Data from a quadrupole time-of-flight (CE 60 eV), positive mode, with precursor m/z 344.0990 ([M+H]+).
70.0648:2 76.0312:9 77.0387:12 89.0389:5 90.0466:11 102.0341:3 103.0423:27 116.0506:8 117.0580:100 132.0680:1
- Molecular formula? C13H15F2N5O2S
- Is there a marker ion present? 77.0387 = phenyl
- Putative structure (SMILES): Cn1nnnc1-c1cccc(S(=O)(=O)N(CC(F)F)C2CC2)c1
